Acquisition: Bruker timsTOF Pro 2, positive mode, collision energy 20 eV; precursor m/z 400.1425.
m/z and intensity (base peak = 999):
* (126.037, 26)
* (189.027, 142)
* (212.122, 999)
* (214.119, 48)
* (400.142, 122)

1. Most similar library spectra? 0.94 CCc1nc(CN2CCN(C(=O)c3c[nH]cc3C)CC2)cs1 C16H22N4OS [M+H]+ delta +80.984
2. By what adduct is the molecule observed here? [M+H]+
3. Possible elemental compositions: C17H20F3N5OS (+2.9 ppm), C13H20F3N5O6 (-3.4 ppm), C12H26F4N3O3PS (-4.1 ppm), C16H24F3NO5S (+6.3 ppm), C26H22ClNO (-9.4 ppm); 135 CHNOPSFCl formulas within 10 ppm
4. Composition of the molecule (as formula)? C17H20F3N5OS
5. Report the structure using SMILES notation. CCc1nc(CN2CCN(C(=O)Nc3ccc(C(F)(F)F)nc3)CC2)cs1
